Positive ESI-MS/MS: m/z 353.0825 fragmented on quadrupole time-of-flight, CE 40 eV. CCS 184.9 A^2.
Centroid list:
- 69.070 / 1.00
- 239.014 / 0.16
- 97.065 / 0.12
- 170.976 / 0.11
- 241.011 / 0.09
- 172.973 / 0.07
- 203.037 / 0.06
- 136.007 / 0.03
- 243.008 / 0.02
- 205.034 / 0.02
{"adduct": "[M+H]+", "formula": "C17H18Cl2N2O2", "smiles": "O=C(OC(Cn1ccnc1)c1ccc(Cl)cc1Cl)C1CCCC1"}
